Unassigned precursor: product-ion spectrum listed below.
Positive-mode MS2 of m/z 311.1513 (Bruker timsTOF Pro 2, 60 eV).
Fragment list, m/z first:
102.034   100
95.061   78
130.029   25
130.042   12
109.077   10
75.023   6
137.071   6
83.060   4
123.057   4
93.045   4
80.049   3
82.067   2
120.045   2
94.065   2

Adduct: [M+H]+. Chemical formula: C17H18N4O2. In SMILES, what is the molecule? C1COC(c2cnn(C)c2)C(NC(=O)c2ccc(C#N)cc2)C1. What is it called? 4-cyano-N-[(2R,3S)-2-(1-methyl-1H-pyrazol-4-yl)oxan-3-yl]benzamide.
